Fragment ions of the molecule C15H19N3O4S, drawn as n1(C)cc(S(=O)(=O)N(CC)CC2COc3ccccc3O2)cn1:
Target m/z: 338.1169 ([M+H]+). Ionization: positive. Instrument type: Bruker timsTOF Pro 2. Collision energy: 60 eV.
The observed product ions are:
145.007 999
121.030 887
81.045 673
147.043 527
120.044 398
91.055 375
97.040 315
84.081 283
79.054 233
132.047 179
77.039 178
81.034 152
95.013 145
148.076 122
117.071 118
120.040 101
162.091 100
148.052 95
147.047 93
CCS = 165.2
